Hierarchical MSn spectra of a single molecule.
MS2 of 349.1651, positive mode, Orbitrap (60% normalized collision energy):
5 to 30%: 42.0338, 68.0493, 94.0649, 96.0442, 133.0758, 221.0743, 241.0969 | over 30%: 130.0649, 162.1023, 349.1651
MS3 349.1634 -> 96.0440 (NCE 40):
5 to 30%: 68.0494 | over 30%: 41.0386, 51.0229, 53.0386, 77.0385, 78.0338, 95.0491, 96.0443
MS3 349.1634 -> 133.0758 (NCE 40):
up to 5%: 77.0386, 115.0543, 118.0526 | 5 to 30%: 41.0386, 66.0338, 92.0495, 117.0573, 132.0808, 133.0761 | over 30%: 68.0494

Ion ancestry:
C20H21N4O2+ -(C15H15N3O)-> C5H6NO+
C20H21N4O2+ -(C12H12N2O2)-> C8H9N2+
Question: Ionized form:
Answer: [M+H]+
Question: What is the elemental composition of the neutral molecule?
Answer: C20H20N4O2
Question: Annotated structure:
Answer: Cc1cc(N2CC3C(=O)N(c4ccccc4)C(=O)C3C2)nc(C2CC2)n1
